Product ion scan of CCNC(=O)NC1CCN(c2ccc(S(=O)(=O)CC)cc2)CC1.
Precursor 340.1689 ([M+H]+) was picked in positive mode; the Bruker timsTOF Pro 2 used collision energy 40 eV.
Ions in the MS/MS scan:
105.0576:46[C7H7N+] 106.0654:24[C7H8N+] 131.0735:49[C9H9N+] 152.0169:80[C7H6NOS+] 158.0972:52[C11H12N+] 159.1046:644[C11H13N+] 170.0273:123[C7H8NO2S+] 198.0587:530[C9H12NO2S+] 202.1094:36[C12H14N2O+] 224.0743:464[C11H14NO2S+] 250.0902:51[C13H16NO2S+] 252.1055:999[C13H18NO2S+] 254.1014:56 295.1124:56[C14H19N2O3S+]
Ion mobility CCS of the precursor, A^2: 188.1
